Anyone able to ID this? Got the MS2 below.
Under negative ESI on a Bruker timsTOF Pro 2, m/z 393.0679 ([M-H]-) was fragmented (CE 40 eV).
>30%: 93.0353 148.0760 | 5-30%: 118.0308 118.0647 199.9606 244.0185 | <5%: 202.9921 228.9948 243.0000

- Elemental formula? C18H19ClN2O4S
- Substructure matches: urea, benzene ring, aryl chloride
- Give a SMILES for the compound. CC1Oc2ccccc2C1NC(=O)NCc1ccc(S(C)(=O)=O)c(Cl)c1
